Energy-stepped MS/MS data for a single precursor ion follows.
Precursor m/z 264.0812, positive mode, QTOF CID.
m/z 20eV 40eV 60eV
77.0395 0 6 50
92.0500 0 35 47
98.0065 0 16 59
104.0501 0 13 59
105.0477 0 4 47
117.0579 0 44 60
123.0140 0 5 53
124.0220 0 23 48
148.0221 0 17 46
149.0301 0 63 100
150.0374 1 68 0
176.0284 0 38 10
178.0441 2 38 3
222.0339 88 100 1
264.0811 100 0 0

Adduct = [M+H]+
Fragments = 222.0339 C9H8N3O2S+, 178.0441 C8H8N3S+, 176.0284 C8H6N3S+, 117.0579 C8H7N+, 104.0501 C7H6N+, 92.0500 C6H6N+
Formula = C12H13N3O2S
Smiles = CCCn1nccc1C=Cc1ncc(C(=O)O)s1
